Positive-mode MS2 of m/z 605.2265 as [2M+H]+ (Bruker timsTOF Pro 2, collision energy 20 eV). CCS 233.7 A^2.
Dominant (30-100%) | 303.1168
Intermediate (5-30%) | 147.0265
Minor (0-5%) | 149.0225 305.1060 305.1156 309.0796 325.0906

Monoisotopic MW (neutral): 302.1089
Anyone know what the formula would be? C16H18N2O2S
Give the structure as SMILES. s1cc(CN(C)C(=O)C2CC(=O)N(C)C2)c2ccccc12
